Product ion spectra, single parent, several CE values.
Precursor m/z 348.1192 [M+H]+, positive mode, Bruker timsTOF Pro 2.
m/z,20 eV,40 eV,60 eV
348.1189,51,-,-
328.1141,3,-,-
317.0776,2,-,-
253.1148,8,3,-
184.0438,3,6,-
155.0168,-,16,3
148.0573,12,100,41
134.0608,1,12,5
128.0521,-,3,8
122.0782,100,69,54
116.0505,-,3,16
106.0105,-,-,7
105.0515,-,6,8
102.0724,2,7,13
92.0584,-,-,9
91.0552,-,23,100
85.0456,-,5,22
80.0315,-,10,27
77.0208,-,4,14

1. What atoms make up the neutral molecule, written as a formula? C14H19F2N3O3S
2. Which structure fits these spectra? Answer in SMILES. CNS(=O)(=O)c1cccc(CNC(=O)N2CCCC2C(F)F)c1
